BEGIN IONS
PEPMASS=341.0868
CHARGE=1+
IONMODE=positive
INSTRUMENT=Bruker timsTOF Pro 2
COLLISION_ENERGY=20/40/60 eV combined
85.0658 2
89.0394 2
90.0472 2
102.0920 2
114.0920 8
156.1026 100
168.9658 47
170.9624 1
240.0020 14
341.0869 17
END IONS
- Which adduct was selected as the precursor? [M+H]+
- Neutral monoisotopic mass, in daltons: 340.0786
- List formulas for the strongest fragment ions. 240.0020 C10H11BrNO+, 168.9658 C7H6Br+, 156.1026 C8H14NO2+, 114.0920 C6H12NO+
- Can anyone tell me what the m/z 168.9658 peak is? C7H6Br+
- What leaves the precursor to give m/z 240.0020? C5H11NO
- Which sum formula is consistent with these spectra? C15H21BrN2O2
- What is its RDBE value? 6
- Structure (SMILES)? c1(Br)ccc(CNC(=O)CCNC(=O)C(C)(C)C)cc1
- Library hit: N-(2-{[(4-bromophenyl)methyl]carbamoyl}ethyl)-2,2-dimethylpropanamide
